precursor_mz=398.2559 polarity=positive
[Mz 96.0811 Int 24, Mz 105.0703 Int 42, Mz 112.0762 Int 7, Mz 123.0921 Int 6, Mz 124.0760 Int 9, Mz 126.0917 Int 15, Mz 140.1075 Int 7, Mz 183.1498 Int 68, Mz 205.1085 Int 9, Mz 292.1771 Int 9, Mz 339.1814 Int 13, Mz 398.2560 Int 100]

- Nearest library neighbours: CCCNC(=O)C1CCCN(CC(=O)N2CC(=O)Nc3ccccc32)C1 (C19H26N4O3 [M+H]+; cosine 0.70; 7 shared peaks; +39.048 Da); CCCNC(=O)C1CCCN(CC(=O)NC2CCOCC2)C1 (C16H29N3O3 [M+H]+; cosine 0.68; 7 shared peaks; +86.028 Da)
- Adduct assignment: [M+H]+
- What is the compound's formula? C22H31N5O2
- Determine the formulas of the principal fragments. 339.1814 C19H23N4O2+, 292.1771 C14H22N5O2+, 205.1085 C10H13N4O+, 183.1498 C10H19N2O+, 126.0917 C7H12NO+, 124.0760 C7H10NO+, 105.0703 C8H9+, 96.0811 C6H10N+
- Tentative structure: CC(C)NC(=O)C1CCN(CC(=O)N=c2cc[nH]n2Cc2cccc(C)c2)CC1
- MS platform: Bruker timsTOF Pro 2
- CE: 20/40/60 eV combined
- CCS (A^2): 197.0
